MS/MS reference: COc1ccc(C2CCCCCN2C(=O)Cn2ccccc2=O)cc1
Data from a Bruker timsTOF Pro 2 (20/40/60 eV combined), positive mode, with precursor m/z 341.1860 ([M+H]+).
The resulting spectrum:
78.036, 0.03 (C5H4N+)
80.051, 0.24 (C5H6N+)
108.045, 0.36 (C6H6NO+)
121.066, 0.02 (C8H9O+)
136.041, 1.00 (C7H6NO2+)
206.154, 0.04 (C13H20NO+)
